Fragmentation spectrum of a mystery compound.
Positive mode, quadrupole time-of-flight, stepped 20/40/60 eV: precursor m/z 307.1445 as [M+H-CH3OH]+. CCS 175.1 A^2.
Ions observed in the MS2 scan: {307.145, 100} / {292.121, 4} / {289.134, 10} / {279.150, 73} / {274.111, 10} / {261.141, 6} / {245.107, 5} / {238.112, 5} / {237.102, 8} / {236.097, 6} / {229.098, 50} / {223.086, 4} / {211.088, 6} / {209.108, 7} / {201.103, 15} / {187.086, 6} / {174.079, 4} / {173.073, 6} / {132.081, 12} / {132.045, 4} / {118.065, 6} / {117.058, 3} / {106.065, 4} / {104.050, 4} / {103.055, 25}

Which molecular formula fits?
C20H22N2O3
Functional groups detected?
amide, lactam, methoxy, benzene ring
Connectivity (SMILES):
C(=O)(Nc1ccc2c(c1)CCCC(=O)N2)C(C)(OC)c1ccccc1
